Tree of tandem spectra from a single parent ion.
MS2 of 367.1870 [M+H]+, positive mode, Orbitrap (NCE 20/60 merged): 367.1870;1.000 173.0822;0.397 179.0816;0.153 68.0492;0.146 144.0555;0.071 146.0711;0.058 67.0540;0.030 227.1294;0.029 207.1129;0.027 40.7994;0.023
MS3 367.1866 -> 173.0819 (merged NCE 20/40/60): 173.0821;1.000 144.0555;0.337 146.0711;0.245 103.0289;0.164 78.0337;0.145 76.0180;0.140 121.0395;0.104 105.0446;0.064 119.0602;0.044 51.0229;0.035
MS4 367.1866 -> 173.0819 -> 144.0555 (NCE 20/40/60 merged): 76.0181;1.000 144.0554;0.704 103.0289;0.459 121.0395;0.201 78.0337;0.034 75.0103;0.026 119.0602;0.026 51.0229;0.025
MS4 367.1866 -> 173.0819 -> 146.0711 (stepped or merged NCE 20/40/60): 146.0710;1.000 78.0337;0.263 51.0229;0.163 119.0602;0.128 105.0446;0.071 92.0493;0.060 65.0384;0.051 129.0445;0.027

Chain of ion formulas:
C19H23N6O2+ -(C10H14N2O2)-> C9H9N4+ -(CH3N)-> C8H6N3+
C19H23N6O2+ -(C10H14N2O2)-> C9H9N4+ -(CHN)-> C8H8N3+
formula	C19H22N6O2
smiles	Cc1nc(N2CCC(N3CC(=O)N(C4CC4)C3=O)CC2)c2ccncc2n1
